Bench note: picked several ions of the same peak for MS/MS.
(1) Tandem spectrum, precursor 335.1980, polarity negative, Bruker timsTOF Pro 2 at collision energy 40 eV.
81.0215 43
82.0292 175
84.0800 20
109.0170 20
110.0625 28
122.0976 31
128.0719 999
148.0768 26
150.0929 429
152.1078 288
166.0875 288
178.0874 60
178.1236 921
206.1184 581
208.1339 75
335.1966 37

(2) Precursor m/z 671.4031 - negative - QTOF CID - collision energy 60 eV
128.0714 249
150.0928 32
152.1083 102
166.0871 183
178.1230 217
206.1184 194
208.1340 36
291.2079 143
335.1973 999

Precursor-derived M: 336.2053 from 335.1980 as [M-H]-; 336.2052 from 671.4031 as [2M-H]-.
1. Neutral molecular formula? C18H28N2O4
2. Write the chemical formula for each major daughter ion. from the [M-H]- precursor, 206.1184 C12H16NO2-; 178.1236 C11H16NO-; 166.0875 C9H12NO2-; 150.0929 C9H12NO-; 128.0719 C6H10NO2-
3. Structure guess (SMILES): O=C(O)C1CCCCN1C(=O)C1CC(=O)N(C2CCCCCC2)C1
